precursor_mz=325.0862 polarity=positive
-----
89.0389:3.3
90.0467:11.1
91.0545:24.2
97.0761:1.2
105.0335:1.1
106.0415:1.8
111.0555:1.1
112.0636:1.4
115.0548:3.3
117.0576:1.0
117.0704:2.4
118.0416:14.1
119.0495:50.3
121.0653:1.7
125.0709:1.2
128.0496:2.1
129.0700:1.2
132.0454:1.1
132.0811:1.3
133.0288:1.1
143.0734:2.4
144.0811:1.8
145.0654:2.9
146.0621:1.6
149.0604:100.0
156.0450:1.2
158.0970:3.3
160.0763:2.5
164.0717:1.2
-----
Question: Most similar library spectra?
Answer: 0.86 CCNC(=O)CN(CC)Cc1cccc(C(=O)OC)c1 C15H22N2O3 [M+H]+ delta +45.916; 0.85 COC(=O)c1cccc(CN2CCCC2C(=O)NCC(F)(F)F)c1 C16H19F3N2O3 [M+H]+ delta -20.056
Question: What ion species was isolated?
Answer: [M+H]+
Question: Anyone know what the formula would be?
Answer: C14H16N2O5S
Question: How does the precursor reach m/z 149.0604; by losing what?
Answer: C5H8N2O3S
Question: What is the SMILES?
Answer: COC(=O)c1cccc(CS(=O)(=O)Nc2onc(C)c2C)c1
Question: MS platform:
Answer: Bruker timsTOF Pro 2
Question: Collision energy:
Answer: 40 eV
Question: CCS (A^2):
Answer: 163.9
